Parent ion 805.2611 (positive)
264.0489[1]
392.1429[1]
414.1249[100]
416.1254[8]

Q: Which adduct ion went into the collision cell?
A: [2M+Na]+
Q: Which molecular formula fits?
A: C22H21N3O2S
Q: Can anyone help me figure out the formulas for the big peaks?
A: 414.1249 C22H21N3NaO2S+
Q: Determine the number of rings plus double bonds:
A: 14
Q: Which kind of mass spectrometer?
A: Bruker timsTOF Pro 2
Q: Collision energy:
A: 60 eV
Q: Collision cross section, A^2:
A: 275.8
